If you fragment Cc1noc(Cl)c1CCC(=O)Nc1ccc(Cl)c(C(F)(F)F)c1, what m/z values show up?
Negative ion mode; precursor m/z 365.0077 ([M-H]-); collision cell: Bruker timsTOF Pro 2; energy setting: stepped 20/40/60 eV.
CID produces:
108.045	6	C6H6NO-
193.998	11	C7H4ClF3N-
194.982	14
217.999	12	C9H4ClF3N-
244.015	10
245.013	2	C12H6ClN2O2-
260.009	5
275.021	11
288.004	33
301.035	8	C13H9ClF3N2O-
329.031	8	C14H9ClF3N2O2-
365.007	100	C14H10Cl2F3N2O2-
Ion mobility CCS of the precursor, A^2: 185.9
